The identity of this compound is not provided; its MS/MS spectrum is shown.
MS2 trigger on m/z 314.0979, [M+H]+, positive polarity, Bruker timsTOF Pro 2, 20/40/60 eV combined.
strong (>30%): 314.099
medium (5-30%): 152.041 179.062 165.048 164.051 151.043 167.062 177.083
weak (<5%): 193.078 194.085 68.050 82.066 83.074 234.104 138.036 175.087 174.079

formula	C13H16FN3O3S
smiles	N1(c2nc3c(F)cccc3o2)CCCN(S(C)(=O)=O)CC1
name	4-fluoro-2-(4-methanesulfonyl-1,4-diazepan-1-yl)-1,3-benzoxazole
